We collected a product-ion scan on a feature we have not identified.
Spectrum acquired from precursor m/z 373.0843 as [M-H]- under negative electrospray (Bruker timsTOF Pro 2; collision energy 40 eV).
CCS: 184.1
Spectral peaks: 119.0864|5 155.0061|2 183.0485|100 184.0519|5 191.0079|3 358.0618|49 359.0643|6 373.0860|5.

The [M-H]- assignment implies a neutral mass of 373.0843 + 1.0073 = 374.0916 Da.
formula_candidates=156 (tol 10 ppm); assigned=C16H17F3N2O3S; error=+1.0 ppm; rdbe=8
Consistent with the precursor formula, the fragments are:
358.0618 C15H13F3N2O3S-, loss of a methyl radical (CH3)
183.0485 C9H11O2S-, loss of C7H5F3N2O
119.0864 C9H11-, loss of C7H5F3N2O3S
The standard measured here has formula C16H17F3N2O3S and structure COc1ccc(NS(=O)(=O)c2ccc(C(C)C)cc2)c(C(F)(F)F)n1.
